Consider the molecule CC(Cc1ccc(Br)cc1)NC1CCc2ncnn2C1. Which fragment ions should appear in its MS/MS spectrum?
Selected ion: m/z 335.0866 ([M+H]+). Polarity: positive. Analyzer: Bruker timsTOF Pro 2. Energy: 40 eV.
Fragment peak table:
tall [30-100%] at m/z 168.9656 [C7H6Br+].
medium [5-30%] at m/z 96.0568 [C4H6N3+], 117.0708 [C9H9+], 118.0788 [C9H10+], 122.0724 [C6H8N3+], 196.9973 [C9H10Br+], 252.0387 [C12H15BrN+].
short [0-5%] at m/z 84.0566 [C3H6N3+], 335.0875 [C15H20BrN4+].
